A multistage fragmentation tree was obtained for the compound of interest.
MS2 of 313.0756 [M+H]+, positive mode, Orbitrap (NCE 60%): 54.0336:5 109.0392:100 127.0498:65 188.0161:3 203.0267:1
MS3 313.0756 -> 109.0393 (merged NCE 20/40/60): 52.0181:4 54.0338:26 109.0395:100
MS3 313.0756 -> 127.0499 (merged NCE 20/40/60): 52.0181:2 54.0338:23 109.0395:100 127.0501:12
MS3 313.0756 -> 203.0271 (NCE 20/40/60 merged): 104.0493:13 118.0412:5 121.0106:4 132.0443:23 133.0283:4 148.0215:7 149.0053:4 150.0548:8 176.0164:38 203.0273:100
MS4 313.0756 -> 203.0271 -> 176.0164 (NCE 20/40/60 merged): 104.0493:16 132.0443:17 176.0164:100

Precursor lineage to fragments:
C15H13N4O2S+ -(C10H8N2OS)-> C5H5N2O+
C15H13N4O2S+ -(C5H6N2O)-> C10H7N2OS+ -(CHN)-> C9H6NOS+
Top-ranked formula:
C15H12N4O2S
Predicted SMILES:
Cn1ccc(C(=O)Nc2nc3c(s2)COc2ccccc2-3)n1
